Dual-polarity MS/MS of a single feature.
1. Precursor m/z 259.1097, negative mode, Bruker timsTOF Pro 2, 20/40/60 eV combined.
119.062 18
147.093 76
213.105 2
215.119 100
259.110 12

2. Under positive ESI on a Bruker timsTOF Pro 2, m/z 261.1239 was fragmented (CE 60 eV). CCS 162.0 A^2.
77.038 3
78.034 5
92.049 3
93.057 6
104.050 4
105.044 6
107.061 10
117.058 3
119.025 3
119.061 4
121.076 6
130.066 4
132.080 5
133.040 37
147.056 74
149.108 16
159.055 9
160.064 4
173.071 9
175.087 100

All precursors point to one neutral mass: 260.1170 from 259.1097 as [M-H]-, 260.1166 from 261.1239 as [M+H]+.
1. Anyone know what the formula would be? C14H16N2O3
2. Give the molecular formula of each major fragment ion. from the [M-H]- precursor, 215.119 C13H15N2O-; 147.093 C9H11N2-; 119.062 C7H7N2-
3. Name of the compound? 1-[(5,6,7,8-tetrahydroquinolin-3-yl)carbamoyl]cyclopropane-1-carboxylic acid
4. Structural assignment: O=C(O)C1(C(=O)Nc2cnc3c(c2)CCCC3)CC1
